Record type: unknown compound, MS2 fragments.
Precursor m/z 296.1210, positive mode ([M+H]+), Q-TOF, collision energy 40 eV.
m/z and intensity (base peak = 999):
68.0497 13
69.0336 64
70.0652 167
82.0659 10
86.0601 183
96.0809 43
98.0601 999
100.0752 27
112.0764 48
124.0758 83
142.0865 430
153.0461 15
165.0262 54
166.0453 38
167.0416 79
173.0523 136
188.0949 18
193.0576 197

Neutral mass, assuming [M+H]+: 296.1210 - 1.0073 = 295.1137 Da.
28 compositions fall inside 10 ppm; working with C14H15F2N3O2 (+1.7 ppm; RDBE 8).
Working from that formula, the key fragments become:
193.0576 C10H7F2N2+, loss of C4H9NO2
142.0865 C7H12NO2+, loss of C7H4F2N2
98.0601 C5H8NO+, loss of C9H8F2N2O
86.0601 C4H8NO+, loss of C10H8F2N2O
70.0652 C4H8N+, loss of C10H8F2N2O2; pyrrolinium (proline/pyrrolidine immonium)
Formula C14H15F2N3O2 - structure N#Cc1cc(F)c(NCC(O)CN2CCCC2=O)c(F)c1.
